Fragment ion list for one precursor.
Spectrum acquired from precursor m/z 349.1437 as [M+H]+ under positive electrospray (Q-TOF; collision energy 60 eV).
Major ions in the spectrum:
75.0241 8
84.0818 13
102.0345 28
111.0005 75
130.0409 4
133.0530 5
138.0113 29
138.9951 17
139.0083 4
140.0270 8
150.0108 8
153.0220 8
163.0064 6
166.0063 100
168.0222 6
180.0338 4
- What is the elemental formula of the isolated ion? C17H22ClN4O2+
- Determine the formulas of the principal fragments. 166.0063 C8H5ClNO+, 153.0220 C7H6ClN2+, 140.0270 C7H7ClN+, 138.9951 C7H4ClO+, 138.0113 C7H5ClN+, 111.0005 C6H4Cl+, 102.0345 C7H4N+, 75.0241 C6H3+
- Formula: C17H21ClN4O2
- RDBE: 9
- Best-matching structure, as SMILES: CC(C)c1nc(CNc2ccc(Cl)cc2C(=O)N2CCCC2)no1
- Which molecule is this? 4-chloro-N-{[5-(propan-2-yl)-1,2,4-oxadiazol-3-yl]methyl}-2-(pyrrolidine-1-carbonyl)aniline
